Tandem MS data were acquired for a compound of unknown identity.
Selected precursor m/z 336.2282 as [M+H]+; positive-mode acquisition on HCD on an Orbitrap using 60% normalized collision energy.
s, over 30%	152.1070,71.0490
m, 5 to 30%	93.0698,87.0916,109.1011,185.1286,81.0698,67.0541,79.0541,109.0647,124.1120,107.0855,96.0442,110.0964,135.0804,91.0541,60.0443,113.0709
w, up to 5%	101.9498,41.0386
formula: C18H29N3O3
smiles: O=C(CC1CC2CCC(C1)N2)N1CCN(C(=O)C2CCCO2)CC1
